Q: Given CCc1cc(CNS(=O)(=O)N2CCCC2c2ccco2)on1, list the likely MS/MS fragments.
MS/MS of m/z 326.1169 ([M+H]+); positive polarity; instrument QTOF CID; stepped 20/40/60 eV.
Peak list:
77.039  34 C6H5+; 79.055  8 C6H7+; 91.055  27 C7H7+; 93.070  24 C7H9+; 103.055  40 C8H7+; 121.065  100 C8H9O+; 125.071  6 C6H9N2O+; 127.087  9 C6H11N2O+; 136.076  8 C8H10NO+; 189.033  12
218.060  14 C7H12N3O3S+; 258.091  9 C10H16N3O3S+
CCS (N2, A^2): 165.3
